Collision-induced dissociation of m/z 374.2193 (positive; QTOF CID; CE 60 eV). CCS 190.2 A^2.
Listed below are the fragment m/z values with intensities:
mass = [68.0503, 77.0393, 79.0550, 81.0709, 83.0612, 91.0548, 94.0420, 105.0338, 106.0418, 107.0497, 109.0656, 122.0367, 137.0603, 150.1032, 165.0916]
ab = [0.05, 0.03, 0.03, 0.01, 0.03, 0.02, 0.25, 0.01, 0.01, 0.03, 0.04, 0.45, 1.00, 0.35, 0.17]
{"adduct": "[M+H]+", "precursor_ion": "C19H28N5O3+", "fragments": "165.0916 C10H13O2+; 150.1032 C8H12N3+; 137.0603 C8H9O2+; 109.0656 C7H9O+; 68.0503 C4H6N+", "formula": "C19H27N5O3", "groups": "methoxy, urea, benzene ring", "smiles": "CCOc1cc(CNC(=O)NC2CCCn3nc(CC)nc32)ccc1OC"}
